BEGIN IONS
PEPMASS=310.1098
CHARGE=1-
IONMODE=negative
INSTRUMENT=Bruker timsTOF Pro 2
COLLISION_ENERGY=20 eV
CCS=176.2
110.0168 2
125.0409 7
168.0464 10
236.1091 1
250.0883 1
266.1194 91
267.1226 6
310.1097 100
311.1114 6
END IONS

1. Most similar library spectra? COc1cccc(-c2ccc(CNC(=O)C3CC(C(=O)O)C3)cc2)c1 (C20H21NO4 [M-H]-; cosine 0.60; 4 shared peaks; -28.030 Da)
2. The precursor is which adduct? [M-H]-
3. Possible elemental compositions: C19H13N5 (-0.1 ppm), C15H18FNO5 (+0.6 ppm), C15H21NO4S (-6.6 ppm), C12H26NO2PS2 (+9.1 ppm); 40 CHNOPSFCl formulas within 10 ppm
4. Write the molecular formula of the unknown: C15H18FNO5
5. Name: 2-[(4-fluoro-3-methoxyphenyl)formamido]-2-(oxan-4-yl)acetic acid
6. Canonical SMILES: COc1cc(C(=O)NC(C(=O)O)C2CCOCC2)ccc1F
